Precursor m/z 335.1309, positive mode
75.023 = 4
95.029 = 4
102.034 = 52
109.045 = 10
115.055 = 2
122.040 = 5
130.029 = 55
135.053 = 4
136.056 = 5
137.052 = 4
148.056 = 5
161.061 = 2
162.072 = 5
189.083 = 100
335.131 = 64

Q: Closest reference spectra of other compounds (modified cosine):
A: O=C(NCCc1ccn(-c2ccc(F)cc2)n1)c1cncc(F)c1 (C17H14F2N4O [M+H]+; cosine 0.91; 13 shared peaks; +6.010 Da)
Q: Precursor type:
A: [M+H]+
Q: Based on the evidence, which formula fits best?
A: C19H15FN4O
Q: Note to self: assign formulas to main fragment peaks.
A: 189.083 C11H10FN2+, 130.029 C8H4NO+, 102.034 C7H4N+
Q: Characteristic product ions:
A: 109.045 = fluorobenzyl
Q: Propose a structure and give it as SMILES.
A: c1cc(-n2ccc(CCNC(=O)c3ccc(C#N)cc3)n2)ccc1F
Q: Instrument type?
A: Bruker timsTOF Pro 2
Q: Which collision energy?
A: stepped 20/40/60 eV
Q: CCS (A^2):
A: 183.5
